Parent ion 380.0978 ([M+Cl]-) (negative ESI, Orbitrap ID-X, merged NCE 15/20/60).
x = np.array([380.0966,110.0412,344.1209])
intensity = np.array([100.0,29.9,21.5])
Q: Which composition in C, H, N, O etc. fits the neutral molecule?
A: C18H17F2N3O2
Q: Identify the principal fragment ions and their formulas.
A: 344.1209 C18H16F2N3O2-; 110.0412 C6H5FN-
Q: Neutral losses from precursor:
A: ClH (hydrogen chloride) to 344.1209
Q: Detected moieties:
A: lactam, urea, benzene ring, aryl fluoride
Q: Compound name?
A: 3-[1-(4-FLUORO-3-METHYLPHENYL)-2-OXOPYRROLIDIN-3-YL]-1-(4-FLUOROPHENYL)UREA
Q: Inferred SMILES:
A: C1(=O)C(NC(=O)Nc2ccc(F)cc2)CCN1c1ccc(F)c(C)c1
